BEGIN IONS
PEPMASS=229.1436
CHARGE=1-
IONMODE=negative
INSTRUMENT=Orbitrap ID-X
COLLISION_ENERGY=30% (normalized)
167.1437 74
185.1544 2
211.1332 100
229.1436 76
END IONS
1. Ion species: [M-H]-
2. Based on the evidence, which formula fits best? C12H22O4
3. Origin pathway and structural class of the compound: Fatty acids > Fatty Acids and Conjugates
4. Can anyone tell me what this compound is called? Dodecanedioic acid
5. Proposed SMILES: C(CCCCCCCC(=O)O)CCC(=O)O
6. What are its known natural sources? Phaseolus vulgaris, Homo sapiens
